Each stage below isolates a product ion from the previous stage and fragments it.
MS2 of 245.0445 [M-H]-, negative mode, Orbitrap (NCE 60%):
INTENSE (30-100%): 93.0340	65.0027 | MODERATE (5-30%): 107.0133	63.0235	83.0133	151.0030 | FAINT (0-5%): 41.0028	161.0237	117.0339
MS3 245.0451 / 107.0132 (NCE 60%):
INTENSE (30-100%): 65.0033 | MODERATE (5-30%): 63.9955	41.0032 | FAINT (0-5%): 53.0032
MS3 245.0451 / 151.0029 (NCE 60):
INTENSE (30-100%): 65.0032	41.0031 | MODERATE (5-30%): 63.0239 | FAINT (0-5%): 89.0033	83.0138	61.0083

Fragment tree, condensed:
C13H9O5-, minus C7H6O3 gives C6H3O2-
C13H9O5-, minus C6H6O gives C7H3O4-
formula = C13H10O5
class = Benzenoids / Benzene and substituted derivatives
smiles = O=C(c1ccc(O)cc1)c1c(O)cc(O)cc1O
name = iriflophenone
main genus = Iris
